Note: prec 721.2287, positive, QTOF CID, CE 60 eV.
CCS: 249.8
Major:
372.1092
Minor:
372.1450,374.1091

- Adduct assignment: [2M+Na]+
- Neutral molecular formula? C17H20ClN3O3
